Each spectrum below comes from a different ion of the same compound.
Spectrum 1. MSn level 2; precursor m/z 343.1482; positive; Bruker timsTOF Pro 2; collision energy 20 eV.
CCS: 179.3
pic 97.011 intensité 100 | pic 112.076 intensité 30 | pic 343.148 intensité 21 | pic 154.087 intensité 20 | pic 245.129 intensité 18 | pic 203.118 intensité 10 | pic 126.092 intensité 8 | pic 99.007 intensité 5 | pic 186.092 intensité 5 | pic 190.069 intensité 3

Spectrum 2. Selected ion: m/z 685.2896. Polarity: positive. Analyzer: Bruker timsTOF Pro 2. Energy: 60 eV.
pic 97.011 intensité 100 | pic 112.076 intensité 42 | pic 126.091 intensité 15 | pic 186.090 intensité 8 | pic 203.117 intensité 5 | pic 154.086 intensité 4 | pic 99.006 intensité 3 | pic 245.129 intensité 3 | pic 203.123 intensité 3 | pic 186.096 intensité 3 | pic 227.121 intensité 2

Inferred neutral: 342.1409 from 343.1482 as [M+H]+; 342.1412 from 685.2896 as [2M+H]+
- Give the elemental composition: C19H22N2O2S
- Assign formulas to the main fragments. from the [M+H]+ precursor, 245.129 C14H17N2O2+; 203.118 C12H15N2O+; 154.087 C8H12NO2+; 112.076 C6H10NO+; 97.011 C5H5S+
- Output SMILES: CC(=O)N1CCC(C(=O)N(Cc2ccsc2)c2ccccc2)CC1
- Proposed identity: 1-acetyl-N-phenyl-N-[(thiophen-3-yl)methyl]piperidine-4-carboxamide
